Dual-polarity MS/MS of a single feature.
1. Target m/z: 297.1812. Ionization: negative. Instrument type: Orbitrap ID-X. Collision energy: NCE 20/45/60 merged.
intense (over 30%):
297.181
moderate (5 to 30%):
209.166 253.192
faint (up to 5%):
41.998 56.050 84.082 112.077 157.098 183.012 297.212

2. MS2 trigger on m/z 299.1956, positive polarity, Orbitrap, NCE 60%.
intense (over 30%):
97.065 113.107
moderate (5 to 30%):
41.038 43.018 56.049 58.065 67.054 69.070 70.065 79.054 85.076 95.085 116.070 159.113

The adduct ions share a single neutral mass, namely 298.1885 from 297.1812 as [M-H]-, 298.1883 from 299.1956 as [M+H]+.
Formula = C15H26N2O4
Fragments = from the [M-H]- precursor, 253.192 C14H25N2O2-; 209.166 C12H21N2O-; 157.098 C7H13N2O2-
Smiles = CC1OC(C)C(C(=O)N2CCCN(CC(=O)O)CC2)C1C
